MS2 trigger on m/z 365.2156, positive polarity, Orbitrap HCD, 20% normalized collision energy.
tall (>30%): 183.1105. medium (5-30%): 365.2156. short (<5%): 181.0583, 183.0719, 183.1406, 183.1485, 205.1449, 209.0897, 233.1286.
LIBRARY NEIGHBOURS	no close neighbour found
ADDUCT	[M+H]+
CANDIDATE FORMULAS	C18H33FO4S (-0.1 ppm), C16H27F3N4O2 (-0.8 ppm), C14H32N6OS2 (+1.2 ppm); 20 CHNOPSFCl formulas within 5 ppm
FORMULA	C16H27F3N4O2
PRECURSOR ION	C16H28F3N4O2+
GROUPS	amide; tertiary amine; urea; piperidine; trifluoromethyl
SMILES	C1CC(CNC(=O)N2CCCN(CC(F)(F)F)CC2)CCN1C(C)=O
